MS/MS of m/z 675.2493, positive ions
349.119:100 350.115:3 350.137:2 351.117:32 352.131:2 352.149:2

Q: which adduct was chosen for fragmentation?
[2M+Na]+
Determine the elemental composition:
C18H19ClN4
Product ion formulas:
349.119 C18H19ClN4Na+
Which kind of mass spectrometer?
Bruker timsTOF Pro 2
Which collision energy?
20/40/60 eV combined
Collision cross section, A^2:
258.3
